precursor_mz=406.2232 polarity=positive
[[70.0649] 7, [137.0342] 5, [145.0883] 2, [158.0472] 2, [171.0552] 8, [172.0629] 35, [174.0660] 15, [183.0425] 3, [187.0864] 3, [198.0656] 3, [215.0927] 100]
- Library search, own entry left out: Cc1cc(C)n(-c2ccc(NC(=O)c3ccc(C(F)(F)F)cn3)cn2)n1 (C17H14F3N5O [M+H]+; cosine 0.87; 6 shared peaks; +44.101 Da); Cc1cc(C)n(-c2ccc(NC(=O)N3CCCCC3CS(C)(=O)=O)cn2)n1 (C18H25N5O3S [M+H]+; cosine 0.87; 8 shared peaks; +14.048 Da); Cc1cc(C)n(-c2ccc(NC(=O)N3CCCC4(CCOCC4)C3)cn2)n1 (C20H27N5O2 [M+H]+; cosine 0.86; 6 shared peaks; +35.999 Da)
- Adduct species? [M+H]+
- Elemental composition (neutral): C23H27N5O2
- Assigned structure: COc1cccc(CC2CCCN2C(=O)Nc2ccc(-n3nc(C)cc3C)nc2)c1
- Which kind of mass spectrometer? Orbitrap ID-X
- Which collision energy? 60% (normalized)
